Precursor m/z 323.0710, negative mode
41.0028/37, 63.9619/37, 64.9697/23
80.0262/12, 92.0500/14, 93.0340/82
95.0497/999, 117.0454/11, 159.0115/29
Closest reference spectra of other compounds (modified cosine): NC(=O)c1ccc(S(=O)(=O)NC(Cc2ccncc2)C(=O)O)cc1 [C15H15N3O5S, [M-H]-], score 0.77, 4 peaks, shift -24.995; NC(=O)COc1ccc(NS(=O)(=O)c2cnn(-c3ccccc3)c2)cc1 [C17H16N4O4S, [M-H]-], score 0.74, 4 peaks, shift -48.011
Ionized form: [M-H]-
Predicted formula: C14H16N2O5S
Which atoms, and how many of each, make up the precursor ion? C14H15N2O5S-
Exercise: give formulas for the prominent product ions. 95.0497 C6H7O-; 93.0340 C6H5O-; 63.9619 O2S-; 41.0028 C2HO-
Neutral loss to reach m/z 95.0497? C8H8N2O4S
Propose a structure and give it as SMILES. Cc1cc(S(=O)(=O)N(CC(=O)O)Cc2cccnc2)c(C)o1
MS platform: Orbitrap ID-X
CE: 60% (normalized)
